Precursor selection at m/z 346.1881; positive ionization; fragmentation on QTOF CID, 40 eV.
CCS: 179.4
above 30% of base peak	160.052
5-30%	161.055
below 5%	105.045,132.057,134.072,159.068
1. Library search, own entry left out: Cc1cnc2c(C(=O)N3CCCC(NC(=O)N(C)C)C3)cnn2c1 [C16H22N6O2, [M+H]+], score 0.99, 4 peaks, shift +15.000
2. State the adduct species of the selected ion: [M+H]+
3. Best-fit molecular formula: C17H23N5O3
4. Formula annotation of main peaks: 160.052 C8H6N3O+
5. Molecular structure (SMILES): COC(=O)N1CCC(C(C)NC(=O)c2cnn3ccc(C)nc23)CC1
